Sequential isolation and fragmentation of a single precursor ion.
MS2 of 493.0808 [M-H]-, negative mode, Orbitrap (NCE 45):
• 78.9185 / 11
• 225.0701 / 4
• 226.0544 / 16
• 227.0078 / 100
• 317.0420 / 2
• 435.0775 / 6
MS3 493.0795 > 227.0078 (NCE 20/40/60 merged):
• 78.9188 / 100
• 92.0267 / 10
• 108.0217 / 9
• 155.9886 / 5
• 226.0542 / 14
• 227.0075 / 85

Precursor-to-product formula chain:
C22H26BrN2O4S- -(C12H14N2O3S)-> C10H12BrO-
Question: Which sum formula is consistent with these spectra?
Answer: C22H27BrN2O4S
Question: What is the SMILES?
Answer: Cc1cc(OCC(=O)Nc2ccc(S(=O)(=O)N3CCCC3)cc2)c(C(C)C)cc1Br
